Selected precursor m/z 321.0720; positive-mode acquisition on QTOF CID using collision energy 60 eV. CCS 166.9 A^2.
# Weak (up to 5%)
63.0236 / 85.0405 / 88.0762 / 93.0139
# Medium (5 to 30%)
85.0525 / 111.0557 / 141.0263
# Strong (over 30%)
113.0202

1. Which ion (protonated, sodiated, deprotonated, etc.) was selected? [M+H]+
2. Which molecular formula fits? C12H14F2N2O4S
3. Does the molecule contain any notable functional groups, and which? lactam, methoxy, sulfonamide, benzene ring, aryl fluoride
4. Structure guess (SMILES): COCCN1CN(S(=O)(=O)c2ccc(F)c(F)c2)CC1=O
